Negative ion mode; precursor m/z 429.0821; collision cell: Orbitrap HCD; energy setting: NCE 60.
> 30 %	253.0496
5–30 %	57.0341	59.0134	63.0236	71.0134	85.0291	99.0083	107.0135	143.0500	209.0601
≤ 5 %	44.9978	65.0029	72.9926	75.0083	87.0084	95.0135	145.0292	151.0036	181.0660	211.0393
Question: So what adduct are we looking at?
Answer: [M-H]-
Question: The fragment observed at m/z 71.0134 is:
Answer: C3H3O2-
Question: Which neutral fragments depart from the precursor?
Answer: C6H8O6 (an anhydro-hexuronic acid) to 253.0496
Question: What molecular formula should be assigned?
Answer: C21H18O10
Question: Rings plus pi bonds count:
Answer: 13
Question: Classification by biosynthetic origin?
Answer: Shikimates and Phenylpropanoids / Flavonoids / Flavones
Question: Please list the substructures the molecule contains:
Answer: carboxylic acid; phenol; alcohol; glycoside; benzene ring
Question: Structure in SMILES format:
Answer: O=C(O)C1OC(Oc2cc(O)c3c(=O)cc(-c4ccccc4)oc3c2)C(O)C(O)C1O
Question: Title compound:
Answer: Chrysin 7-glucuronide
